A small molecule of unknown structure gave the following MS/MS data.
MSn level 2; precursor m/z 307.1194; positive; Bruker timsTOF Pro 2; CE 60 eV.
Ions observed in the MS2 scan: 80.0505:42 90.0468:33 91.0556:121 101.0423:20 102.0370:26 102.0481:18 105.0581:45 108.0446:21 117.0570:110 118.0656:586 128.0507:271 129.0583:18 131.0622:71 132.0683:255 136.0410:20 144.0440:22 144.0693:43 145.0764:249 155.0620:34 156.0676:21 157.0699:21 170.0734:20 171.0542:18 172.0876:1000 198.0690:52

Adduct [M+H]+ -> M = 307.1194 - 1.0073 = 306.1121 Da
My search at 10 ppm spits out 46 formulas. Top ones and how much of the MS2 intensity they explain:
C10H14N10S -0.8 ppm, 100%
C17H14N4O2 +1.5 ppm, 97%
C14H15FN4O3 -2.3 ppm, 99%
C10H11FN10O +6.5 ppm, 99%
Fragment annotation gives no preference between C17H14N4O2 and C10H14N10S; C17H14N4O2 is the formula (+1.5 ppm, RDBE 13).
Product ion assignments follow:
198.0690 C11H8N3O+, loss of C6H7NO
172.0876 C10H10N3+, loss of C7H5NO2
155.0620 C10H7N2+, loss of C7H8N2O2
80.0505 C5H6N+, loss of C12H9N3O2
Explained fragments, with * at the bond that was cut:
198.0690 *C(=O)Nc1ccc(-c2cncnc2)cc1
172.0876 *Nc1ccc(-c2cncnc2)cc1
155.0620 *c1ccc(-c2cncnc2)cc1
Match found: C17H14N4O2 / Cc1ccc(C(=O)Nc2ccc(-c3cncnc3)cc2)c(=O)[nH]1
